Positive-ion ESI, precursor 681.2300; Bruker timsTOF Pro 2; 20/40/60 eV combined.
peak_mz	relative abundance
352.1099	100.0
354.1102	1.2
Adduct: [2M+Na]+
Neutral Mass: 329.1198
Formula: C17H19N3O2S
